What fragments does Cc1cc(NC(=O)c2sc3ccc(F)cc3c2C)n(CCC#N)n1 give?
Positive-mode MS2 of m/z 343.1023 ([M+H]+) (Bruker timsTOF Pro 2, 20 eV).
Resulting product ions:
s [> 30 %]:
193.012 [C10H6FOS+] 343.103 [C17H16FN4OS+]
m [5–30 %]:
134.072 [C7H8N3+] 290.077 [C14H13FN3OS+]
w [≤ 5 %]:
124.051 [C5H6N3O+] 272.065 [C14H11FN3S+]
